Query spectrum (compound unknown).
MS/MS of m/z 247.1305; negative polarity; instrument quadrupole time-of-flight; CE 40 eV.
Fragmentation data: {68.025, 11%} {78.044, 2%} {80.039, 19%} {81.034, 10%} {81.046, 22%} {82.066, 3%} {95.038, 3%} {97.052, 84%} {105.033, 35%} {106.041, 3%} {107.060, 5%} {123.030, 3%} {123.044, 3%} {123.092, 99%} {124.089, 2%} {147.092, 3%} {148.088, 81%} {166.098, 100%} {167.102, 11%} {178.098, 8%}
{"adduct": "[M-H]-", "formula": "C11H16N6O", "smiles": "CC(C)Cc1cc(C(=O)NCc2nnc[nH]2)[nH]n1"}
